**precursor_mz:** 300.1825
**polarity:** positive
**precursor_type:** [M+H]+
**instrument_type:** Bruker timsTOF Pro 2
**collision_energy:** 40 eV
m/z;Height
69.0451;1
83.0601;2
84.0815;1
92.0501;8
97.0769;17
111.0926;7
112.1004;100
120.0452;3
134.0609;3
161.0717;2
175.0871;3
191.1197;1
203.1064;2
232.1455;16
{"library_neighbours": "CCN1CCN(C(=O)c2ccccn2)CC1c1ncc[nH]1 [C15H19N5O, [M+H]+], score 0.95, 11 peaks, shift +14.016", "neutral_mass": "299.1746", "formula": "C16H21N5O", "fragments": "232.1455 C13H18N3O+; 112.1004 C6H12N2+; 111.0926 C6H11N2+; 97.0769 C5H9N2+; 92.0501 C6H6N+", "rdbe": "9", "smiles": "CCN1CCN(C(=O)c2ncccc2C)CC1c1ncc[nH]1"}
